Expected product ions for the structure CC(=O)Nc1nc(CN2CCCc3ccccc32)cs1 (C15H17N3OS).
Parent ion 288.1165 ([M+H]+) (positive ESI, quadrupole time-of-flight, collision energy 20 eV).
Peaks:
113.0173 (rel. int. 21) = C4H5N2S+, 117.0123 (rel. int. 2), 132.0813 (rel. int. 7) = C9H10N+, 133.0887 (rel. int. 5) = C9H11N+, 155.0280 (rel. int. 100) = C6H7N2OS+, 170.0967 (rel. int. 35), 246.1062 (rel. int. 14) = C13H16N3S+, 288.1170 (rel. int. 45) = C15H18N3OS+
